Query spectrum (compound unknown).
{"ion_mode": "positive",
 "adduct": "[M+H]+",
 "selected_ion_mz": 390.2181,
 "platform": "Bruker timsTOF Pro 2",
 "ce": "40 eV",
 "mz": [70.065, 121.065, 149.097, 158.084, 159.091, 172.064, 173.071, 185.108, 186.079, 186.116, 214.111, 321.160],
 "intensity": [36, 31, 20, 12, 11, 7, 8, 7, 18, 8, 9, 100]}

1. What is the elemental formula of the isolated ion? C24H28N3O2+
2. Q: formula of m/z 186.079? C11H10N2O+
3. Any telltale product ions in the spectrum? 70.065 = pyrrolinium (proline/pyrrolidine immonium)
4. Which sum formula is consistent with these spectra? C24H27N3O2
5. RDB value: 13
6. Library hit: 4-{1-[3-(2-methylphenoxy)propyl]-1H-1,3-benzodiazol-2-yl}-1-(prop-2-en-1-yl)pyrrolidin-2-one
7. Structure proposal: C1(c2nc3ccccc3n2CCCOc2ccccc2C)CC(=O)N(CC=C)C1
